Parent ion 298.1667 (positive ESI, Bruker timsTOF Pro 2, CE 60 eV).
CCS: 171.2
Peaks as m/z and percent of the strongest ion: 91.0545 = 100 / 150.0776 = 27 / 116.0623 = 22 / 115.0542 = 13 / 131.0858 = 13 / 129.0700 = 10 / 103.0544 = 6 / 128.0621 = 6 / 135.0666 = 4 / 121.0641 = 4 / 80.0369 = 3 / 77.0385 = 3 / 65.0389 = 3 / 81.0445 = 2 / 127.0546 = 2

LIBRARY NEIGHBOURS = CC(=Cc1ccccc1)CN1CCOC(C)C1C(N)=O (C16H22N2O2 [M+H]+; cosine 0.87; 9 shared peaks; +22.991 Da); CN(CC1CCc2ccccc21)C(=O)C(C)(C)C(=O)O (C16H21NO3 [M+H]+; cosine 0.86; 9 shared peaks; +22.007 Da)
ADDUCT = [M+H]+
FORMULA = C16H19N5O
FRAGMENTS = 150.0776 C6H8N5+, 131.0858 C10H11+, 116.0623 C9H8+, 115.0542 C9H7+, 91.0545 C7H7+
SMILES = Cc1nnc2ccc(NC(CCCO)c3ccccc3)nn12
